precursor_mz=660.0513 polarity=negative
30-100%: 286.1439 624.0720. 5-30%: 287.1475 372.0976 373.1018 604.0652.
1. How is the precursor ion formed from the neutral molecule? [M+Cl]-
2. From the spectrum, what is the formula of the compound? C26H17ClF9N3O3
3. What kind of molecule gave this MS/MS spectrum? Naphthalenecarboxylic acids and derivatives
4. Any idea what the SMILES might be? O=C(CNC(=O)c1ccc(C2=NOC(c3cc(Cl)cc(C(F)(F)F)c3)(C(F)(F)F)C2)c2ccccc12)NCC(F)(F)F
5. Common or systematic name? Afoxolaner
6. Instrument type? Orbitrap ID-X
7. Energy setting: 20% (normalized)
